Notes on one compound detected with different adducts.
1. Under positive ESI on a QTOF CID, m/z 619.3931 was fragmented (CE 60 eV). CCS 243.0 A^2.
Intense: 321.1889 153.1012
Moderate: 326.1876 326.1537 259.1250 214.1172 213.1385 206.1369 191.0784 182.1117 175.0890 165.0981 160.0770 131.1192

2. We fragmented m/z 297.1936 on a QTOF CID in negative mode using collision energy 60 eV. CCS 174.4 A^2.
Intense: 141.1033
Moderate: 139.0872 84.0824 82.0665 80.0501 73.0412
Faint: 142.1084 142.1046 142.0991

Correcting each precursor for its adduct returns 298.2019 from 619.3931 as [2M+Na]+; 298.2009 from 297.1936 as [M-H]-.
Formula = C14H26N4O3
Fragments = from the [M-H]- precursor, 141.1033 C7H13N2O-, 139.0872 C7H11N2O-, 84.0824 C5H10N-, 82.0665 C5H8N-, 73.0412 C2H5N2O-
Smiles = CCN(CC)C(=O)CNC(=O)NCC(=O)NC1CCCC1
